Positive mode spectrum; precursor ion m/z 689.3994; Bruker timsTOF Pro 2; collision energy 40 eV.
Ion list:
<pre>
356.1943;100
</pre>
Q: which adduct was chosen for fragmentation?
[2M+Na]+
Uncharged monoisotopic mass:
333.2052
What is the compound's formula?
C18H27N3O3
